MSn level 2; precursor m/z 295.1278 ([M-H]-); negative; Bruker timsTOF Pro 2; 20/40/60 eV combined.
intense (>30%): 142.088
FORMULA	C12H19F3N2O3
SMILES	OC(=O)C1CCN(C(=O)NC(CC)C(F)(F)F)CC1C
